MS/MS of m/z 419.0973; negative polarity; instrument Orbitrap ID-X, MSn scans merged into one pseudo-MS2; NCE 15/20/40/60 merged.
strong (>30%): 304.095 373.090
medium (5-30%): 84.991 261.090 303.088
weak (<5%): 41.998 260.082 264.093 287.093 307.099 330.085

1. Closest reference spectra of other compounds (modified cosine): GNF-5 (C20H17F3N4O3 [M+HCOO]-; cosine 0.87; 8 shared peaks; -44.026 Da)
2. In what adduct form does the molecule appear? [M+HCOO]-
3. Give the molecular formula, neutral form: C18H13F3N4O2
4. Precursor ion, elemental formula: C19H14F3N4O4-
5. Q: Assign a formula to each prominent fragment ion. 303.088 C17H11N4O2-, 84.991 CF3O-, 41.998 CNO-
6. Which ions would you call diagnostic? 41.998 = cyanate
7. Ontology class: Pyrimidines and pyrimidine derivatives
8. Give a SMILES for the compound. c1c(Nc2ccc(OC(F)(F)F)cc2)ncnc1-c1cccc(C(N)=O)c1
9. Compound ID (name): GNF-2
